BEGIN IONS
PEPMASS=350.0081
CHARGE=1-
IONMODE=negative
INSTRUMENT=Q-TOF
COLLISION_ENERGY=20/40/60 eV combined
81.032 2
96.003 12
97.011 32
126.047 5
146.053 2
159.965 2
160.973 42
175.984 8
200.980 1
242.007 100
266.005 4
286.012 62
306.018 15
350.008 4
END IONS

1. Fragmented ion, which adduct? [M-H]-
2. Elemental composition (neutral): C11H11F2N3O4S2
3. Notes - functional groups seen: carboxylic acid, sulfonamide, thiophene, pyrazole
4. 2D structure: OC(=O)c1cc(S(=O)(=O)Nc2ccn(CC(F)F)n2)c(C)s1
